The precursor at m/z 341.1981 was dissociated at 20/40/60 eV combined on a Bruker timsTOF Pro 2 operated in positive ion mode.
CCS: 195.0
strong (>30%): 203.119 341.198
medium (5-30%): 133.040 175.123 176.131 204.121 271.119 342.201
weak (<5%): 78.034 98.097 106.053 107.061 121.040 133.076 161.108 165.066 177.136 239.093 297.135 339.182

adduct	[M+H]+
neutral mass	340.1899
formula	C19H24N4O2
smiles	COc1ncc(C)cc1NC(=O)c1ccc(N2CCC(C)CC2)nc1
name	N-(2-methoxy-5-methylpyridin-3-yl)-6-(4-methylpiperidin-1-yl)pyridine-3-carboxamide
